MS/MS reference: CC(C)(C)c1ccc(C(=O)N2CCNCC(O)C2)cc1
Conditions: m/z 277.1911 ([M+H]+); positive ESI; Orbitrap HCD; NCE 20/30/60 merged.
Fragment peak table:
tall (over 30%): 161.0961 [C11H13O+] / 259.1803 [C16H23N2O+] / 204.1384 [C13H18NO+] / 99.0916 [C5H11N2+] / 277.1909 [C16H25N2O2+]. medium (5 to 30%): 146.0725 [C10H10O+] / 105.0698 / 91.0541 / 118.0776 [C9H10+]. short (up to 5%): 70.0650 [C4H8N+] / 56.0495 [C3H6N+] / 131.0854 [C10H11+] / 82.0651 [C5H8N+] / 151.1117 / 150.0675 / 57.0699 [C4H9+].
